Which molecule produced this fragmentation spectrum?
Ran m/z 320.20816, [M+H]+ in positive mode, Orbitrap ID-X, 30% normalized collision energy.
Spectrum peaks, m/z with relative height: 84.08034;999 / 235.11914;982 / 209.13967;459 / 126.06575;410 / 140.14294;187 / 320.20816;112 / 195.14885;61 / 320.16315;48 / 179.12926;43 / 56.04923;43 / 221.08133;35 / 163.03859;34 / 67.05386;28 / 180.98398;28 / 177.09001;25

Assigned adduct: [M+H]+. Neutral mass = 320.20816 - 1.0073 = 319.2009 Da.
At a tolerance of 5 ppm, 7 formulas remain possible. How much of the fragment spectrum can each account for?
C16H25N5O2 +0.2 ppm, 97%
C16H33NOS2 +1.7 ppm, 81%
C11H26ClN9 +2.9 ppm, 84%
C13H26FN5O3 -3.4 ppm, 52%
C11H26ClN9 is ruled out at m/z 126.06575, a fragment that C16H25N5O2 explains as C5H8N3O+.
C16H25N5O2 was retained as the molecular formula: +0.2 ppm, RDBE 7, best fragment agreement.
With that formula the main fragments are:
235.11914 C11H15N4O2+, loss of C5H11N
209.13967 C10H17N4O+, loss of C6H9NO
195.14885 C11H19N2O+, loss of C5H7N3O
126.06575 C5H8N3O+, loss of C11H18N2O
84.08034 C5H10N+, loss of C11H16N4O2; tetrahydropyridinium (piperidine type)
Portions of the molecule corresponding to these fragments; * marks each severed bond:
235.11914 *C(=O)N1CCC(Nc2nccnc2OC)CC1
209.13967 *N1CCC(Nc2nccnc2OC)CC1
195.14885 *C1CCN(C(=O)NC2CCCC2)CC1
126.06575 *Nc1nccnc1OC
It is N-CYCLOPENTYL-4-[(3-METHOXYPYRAZIN-2-YL)AMINO]PIPERIDINE-1-CARBOXAMIDE, C16H25N5O2; SMILES string COc1nccnc1NC1CCN(C(=O)NC2CCCC2)CC1.
